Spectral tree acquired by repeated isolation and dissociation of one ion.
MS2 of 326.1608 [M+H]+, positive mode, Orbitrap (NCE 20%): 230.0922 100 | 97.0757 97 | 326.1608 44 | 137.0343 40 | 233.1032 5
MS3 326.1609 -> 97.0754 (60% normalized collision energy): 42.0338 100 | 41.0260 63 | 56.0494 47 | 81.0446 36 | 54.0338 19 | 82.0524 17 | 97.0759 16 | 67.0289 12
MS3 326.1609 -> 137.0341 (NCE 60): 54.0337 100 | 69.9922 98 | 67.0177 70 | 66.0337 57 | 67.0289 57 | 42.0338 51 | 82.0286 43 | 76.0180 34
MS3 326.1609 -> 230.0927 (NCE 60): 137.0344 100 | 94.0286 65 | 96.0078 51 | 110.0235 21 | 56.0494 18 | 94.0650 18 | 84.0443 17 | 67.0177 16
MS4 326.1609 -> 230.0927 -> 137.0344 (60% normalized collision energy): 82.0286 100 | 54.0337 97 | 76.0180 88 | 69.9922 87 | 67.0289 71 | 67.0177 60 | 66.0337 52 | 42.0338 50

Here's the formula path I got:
C17H20N5O2+ -(C12H11N3O2)-> C5H9N2+
C17H20N5O2+ -(C11H15N3)-> C6H5N2O2+
C17H20N5O2+ -(C5H8N2)-> C12H12N3O2+ -(C6H7N)-> C6H5N2O2+
FORMULA	C17H19N5O2
SMILES	CC1=C(C(=O)Nc2ccccc2)C(c2cn(C)nc2C)NC(=O)N1
